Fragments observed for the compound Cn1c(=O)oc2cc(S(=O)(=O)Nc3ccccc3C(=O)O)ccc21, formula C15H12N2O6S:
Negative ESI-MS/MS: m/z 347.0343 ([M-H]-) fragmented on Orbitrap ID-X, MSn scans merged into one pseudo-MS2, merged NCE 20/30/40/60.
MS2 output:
91.0428 16
92.0506 55
119.0252 3
149.0120 4
156.0125 2
168.0455 19
195.0564 34
223.0515 4
224.0591 49
239.0824 7
301.0288 4
303.0442 100
347.0341 49
